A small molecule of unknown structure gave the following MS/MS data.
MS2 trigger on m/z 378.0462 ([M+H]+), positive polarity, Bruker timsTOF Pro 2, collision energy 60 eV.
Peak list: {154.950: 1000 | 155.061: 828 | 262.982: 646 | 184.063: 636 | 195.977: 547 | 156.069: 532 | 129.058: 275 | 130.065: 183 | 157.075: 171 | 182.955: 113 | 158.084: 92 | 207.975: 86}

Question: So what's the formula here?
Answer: C16H16BrN3O3
Question: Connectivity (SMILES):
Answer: Cc1c(C(=O)N(CC(=O)O)C2CC2)cnn1-c1cccc(Br)c1
Question: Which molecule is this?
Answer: 2-{1-[1-(3-bromophenyl)-5-methyl-1H-pyrazol-4-yl]-N-cyclopropylformamido}acetic acid
